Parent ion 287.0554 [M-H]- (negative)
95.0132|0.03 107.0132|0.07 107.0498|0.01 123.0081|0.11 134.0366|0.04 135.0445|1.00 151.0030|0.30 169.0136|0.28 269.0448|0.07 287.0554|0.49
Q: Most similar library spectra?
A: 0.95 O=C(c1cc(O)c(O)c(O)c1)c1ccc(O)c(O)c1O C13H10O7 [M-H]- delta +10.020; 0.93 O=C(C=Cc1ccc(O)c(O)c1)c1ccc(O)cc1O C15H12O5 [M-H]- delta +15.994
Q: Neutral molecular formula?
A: C15H12O6
Q: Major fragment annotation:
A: 269.0448 C15H9O5-; 151.0030 C7H3O4-; 135.0445 C8H7O2-; 134.0366 C8H6O2-; 123.0081 C6H3O3-; 107.0132 C6H3O2-
Q: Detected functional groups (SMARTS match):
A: ketone, phenol, benzene ring
Q: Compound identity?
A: Isookanin
Q: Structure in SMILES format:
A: O=C1CC(c2ccc(O)c(O)c2)Oc2c1ccc(O)c2O
Q: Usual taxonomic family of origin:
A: Fabaceae
Q: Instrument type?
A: Orbitrap ID-X
Q: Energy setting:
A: NCE 20/30/60 merged
